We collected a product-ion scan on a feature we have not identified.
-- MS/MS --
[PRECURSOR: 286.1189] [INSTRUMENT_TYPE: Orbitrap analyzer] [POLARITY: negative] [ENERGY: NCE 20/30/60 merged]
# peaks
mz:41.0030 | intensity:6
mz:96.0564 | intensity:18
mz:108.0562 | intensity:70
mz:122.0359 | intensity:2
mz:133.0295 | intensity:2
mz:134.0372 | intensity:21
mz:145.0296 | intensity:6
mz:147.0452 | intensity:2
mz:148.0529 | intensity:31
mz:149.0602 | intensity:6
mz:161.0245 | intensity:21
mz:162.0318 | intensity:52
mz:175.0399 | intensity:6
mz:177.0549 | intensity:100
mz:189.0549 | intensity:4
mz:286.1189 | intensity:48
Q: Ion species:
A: [M-H]-
Q: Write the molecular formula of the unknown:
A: C15H17N3O3
Q: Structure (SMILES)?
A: c1cc(OC)cc2c1OCC(C(=O)Nc1cc(C)[nH]n1)C2
